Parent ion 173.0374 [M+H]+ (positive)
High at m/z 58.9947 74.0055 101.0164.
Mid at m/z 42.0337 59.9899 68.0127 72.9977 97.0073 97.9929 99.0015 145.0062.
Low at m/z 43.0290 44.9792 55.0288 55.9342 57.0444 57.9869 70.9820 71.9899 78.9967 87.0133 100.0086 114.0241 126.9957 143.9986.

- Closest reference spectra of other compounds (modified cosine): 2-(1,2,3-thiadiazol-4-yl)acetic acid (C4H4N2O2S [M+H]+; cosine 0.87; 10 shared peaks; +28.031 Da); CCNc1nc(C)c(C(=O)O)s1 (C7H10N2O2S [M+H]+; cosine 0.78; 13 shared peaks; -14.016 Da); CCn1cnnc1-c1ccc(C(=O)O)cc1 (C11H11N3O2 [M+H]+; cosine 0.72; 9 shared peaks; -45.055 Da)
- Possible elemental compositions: C5H10ClFO3 (-0.7 ppm), C6H8N2O2S (-3.1 ppm), C4H2F2N6 (-4.5 ppm); 4 CHNOPSFCl formulas within 5 ppm
- Chemical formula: C6H8N2O2S
- Name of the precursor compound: 2-(ethylamino)-1,3-thiazole-5-carboxylic acid
- Which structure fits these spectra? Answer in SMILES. CCNc1ncc(C(=O)O)s1
- MS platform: Orbitrap ID-X
- CE: NCE 60%
